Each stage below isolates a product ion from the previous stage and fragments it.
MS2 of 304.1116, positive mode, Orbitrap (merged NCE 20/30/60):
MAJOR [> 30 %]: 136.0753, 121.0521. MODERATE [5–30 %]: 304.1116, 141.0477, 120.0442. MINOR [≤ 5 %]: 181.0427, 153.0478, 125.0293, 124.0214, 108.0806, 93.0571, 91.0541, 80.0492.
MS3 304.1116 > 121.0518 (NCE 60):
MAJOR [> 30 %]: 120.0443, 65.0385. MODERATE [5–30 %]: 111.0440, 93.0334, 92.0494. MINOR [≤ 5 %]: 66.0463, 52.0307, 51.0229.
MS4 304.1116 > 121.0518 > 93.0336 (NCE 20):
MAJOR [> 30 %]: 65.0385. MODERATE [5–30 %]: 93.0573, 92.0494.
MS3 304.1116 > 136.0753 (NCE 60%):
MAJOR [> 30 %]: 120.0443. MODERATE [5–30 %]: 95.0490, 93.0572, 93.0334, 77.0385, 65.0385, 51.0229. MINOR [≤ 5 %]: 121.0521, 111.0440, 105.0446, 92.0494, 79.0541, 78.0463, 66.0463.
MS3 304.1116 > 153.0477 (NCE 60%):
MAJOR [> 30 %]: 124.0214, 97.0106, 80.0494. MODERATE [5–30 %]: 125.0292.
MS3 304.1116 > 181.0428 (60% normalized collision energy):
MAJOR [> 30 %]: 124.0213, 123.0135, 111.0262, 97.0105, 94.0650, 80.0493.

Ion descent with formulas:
C15H18N3O2S+ -(C8H11N2OS)-> C7H7NO+ -(CH2N)-> C6H5O+
C15H18N3O2S+ -(C7H8N2OS)-> C8H10NO+
C15H18N3O2S+ -(C8H9NO2)-> C7H9N2S+
C15H18N3O2S+ -(C7H9NO)-> C8H9N2OS+
What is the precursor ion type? [M+H]+. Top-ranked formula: C15H17N3O2S. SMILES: COc1ccccc1NCC(=O)NN=Cc1sccc1C.
